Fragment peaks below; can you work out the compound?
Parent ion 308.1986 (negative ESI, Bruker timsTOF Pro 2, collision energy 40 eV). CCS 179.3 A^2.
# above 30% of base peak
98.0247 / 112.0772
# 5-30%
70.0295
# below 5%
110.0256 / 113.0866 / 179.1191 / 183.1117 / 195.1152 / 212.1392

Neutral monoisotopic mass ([M-H]-): 308.1986 + 1.0073 = 309.2059 Da
The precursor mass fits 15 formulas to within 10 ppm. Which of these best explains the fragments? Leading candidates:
C9H27N9OS -0.2 ppm, 91%
C16H27N3O3 +2.1 ppm, 98%
C10H28N7O2P +5.4 ppm, 95%
C9H24FN9O2 +7.0 ppm, 95%
C11H25F2N7O -9.7 ppm, 93%
Equal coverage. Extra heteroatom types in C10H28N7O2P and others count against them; C16H27N3O3 stands (+2.1 ppm, RDBE 5).
Fragment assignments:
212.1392 C10H18N3O2-, loss of C6H8O
112.0772 C6H10NO-, loss of C10H16N2O2
110.0256 C5H4NO2-, loss of C11H22N2O
98.0247 C4H4NO2-, loss of C12H22N2O
70.0295 C3H4NO-, loss of C13H22N2O2
Possible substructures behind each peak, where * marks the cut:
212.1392 *NCCC(=O)NCC(=O)N1CCCCC1
110.0256 *CCC(=O)NCC(*)=O
We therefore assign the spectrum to O=C(CCNC(=O)C1CCCC1)NCC(=O)N1CCCCC1, a compound of formula C16H27N3O3.
